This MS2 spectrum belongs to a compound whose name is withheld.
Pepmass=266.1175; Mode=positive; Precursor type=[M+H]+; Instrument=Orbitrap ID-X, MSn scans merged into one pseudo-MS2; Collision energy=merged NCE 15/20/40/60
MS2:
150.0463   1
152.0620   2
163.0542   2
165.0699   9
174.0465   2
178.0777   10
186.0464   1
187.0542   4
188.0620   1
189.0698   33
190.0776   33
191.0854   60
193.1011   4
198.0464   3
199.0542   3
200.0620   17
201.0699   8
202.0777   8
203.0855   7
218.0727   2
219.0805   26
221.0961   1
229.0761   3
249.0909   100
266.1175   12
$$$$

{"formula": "C17H15NO2", "smiles": "c1ccc2c(c1)CC1NCCc3cc4c(c-2c31)OCO4", "name": "Anonaine", "reported_from": "Annona muricata, Annona glabra, Annona cherimola, Magnolia obovata, among others"}
